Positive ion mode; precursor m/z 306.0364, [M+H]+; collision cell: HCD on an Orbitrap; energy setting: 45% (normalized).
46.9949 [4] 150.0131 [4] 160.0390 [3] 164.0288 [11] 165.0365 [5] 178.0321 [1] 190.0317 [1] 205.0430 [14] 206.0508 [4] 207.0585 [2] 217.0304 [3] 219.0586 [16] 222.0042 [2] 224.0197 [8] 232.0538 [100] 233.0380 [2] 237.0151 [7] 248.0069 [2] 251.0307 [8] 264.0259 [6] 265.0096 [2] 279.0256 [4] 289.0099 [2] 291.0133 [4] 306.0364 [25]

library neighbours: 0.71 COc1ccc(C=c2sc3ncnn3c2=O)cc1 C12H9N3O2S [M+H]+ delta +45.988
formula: C13H11N3O2S2
precursor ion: C13H12N3O2S2+
groups: lactam; methoxy; benzene ring; thiazole
smiles: c1(OC)ccc(-c2csc(N3C(=O)CNC3=S)n2)cc1
